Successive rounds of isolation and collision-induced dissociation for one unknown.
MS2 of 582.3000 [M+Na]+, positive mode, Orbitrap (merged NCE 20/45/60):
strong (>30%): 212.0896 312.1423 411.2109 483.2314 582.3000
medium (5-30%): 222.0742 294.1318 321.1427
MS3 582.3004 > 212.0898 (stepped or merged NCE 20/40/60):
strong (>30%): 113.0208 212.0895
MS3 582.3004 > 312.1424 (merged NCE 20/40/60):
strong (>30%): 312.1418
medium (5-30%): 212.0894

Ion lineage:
C26H45N3NaO10+ -(C18H30N2O6)-> C8H15NNaO4+
{"formula": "C26H45N3O10", "smiles": "CC(O)C(=O)NC(C(=O)OC(C(=O)NC(C(=O)OC(C)C(=O)NC(C(=O)O)C(C)C)C(C)C)C(C)C)C(C)C"}
